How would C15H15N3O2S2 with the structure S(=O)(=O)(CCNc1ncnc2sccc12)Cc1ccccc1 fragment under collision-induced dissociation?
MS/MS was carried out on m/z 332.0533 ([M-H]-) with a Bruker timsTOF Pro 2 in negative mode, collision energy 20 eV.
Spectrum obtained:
mz,intensity
63.9635,19
105.0707,3
150.0133,24
155.0173,100
169.0326,39
332.0549,51
